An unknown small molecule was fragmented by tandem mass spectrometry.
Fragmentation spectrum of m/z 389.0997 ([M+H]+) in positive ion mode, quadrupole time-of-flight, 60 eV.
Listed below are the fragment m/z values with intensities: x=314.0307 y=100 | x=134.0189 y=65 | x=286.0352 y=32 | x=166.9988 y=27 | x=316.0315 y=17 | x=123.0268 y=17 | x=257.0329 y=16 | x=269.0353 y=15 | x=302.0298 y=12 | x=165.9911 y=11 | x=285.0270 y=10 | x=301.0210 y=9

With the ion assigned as [M+H]+, the free molecule has mass 389.0997 - 1.0073 = 388.0924.
Got 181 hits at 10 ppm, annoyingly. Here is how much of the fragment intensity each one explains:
C12H26ClN4O2PS2 +0.2 ppm, 73%
C19H12N6O4 +1.1 ppm, 76%
C11H22ClFN6O2S2 +1.6 ppm, 68%
C13H19F3N2O6S +2.1 ppm, 71%
C19H20N2O3S2 +2.3 ppm, 88%
Formula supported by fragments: C19H20N2O3S2, +2.3 ppm, RDBE 11.
Assigned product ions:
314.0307 C16H12NO2S2+, loss of C3H9NO
302.0298 C15H12NO2S2+, loss of C4H9NO
301.0210 C15H11NO2S2+, loss of C4H10NO
286.0352 C15H12NOS2+, loss of C4H9NO2
Name: N-(2-{5-[2-(3,4-dimethoxyphenyl)-1,3-thiazol-4-yl]thiophen-2-yl}ethyl)acetamide; Formula: C19H20N2O3S2; SMILES: COc1ccc(-c2nc(-c3ccc(CCNC(C)=O)s3)cs2)cc1OC
